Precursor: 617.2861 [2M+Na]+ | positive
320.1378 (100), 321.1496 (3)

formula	C17H19N3O2
precursor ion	C34H38N6NaO4+
fragments	320.1378 C17H19N3NaO2+
instrument	Bruker timsTOF Pro 2
collision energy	20 eV
ccs	249.4
